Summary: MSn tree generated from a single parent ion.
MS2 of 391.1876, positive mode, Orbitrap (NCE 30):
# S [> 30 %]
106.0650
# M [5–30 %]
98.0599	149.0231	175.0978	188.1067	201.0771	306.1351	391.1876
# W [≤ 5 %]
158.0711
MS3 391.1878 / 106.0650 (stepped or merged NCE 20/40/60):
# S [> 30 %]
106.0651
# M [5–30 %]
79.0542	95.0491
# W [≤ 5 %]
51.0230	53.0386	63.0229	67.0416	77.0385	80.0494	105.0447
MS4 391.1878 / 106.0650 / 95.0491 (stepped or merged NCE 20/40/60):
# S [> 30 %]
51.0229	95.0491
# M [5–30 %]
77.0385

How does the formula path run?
C21H23N6O2+, minus C14H15N5O2 gives C7H8N+
Which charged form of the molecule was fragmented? [M+H]+. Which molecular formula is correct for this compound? C21H22N6O2. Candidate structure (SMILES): O=C(NCc1ccc(-n2ccnc2)nc1)Nc1ccc(CN2CCCC2=O)cc1.
